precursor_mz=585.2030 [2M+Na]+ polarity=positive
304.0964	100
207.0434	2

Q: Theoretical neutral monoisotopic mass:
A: 281.1063
Q: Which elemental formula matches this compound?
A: C14H16FNO4
Q: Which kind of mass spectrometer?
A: Bruker timsTOF Pro 2
Q: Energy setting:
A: 20 eV
Q: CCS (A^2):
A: 230.5
